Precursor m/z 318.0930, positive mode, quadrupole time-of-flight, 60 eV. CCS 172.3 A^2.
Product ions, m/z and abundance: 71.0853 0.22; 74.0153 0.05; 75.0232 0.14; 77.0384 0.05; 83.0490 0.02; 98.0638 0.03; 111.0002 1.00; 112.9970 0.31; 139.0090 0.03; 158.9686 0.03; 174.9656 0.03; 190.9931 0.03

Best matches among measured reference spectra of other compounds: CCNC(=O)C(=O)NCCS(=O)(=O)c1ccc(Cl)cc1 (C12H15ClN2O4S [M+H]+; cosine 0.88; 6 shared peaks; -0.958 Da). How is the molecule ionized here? [M+H]+. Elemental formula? C14H20ClNO3S. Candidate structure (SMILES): CCC(CC)C(=O)NCCS(=O)(=O)c1ccc(Cl)cc1.
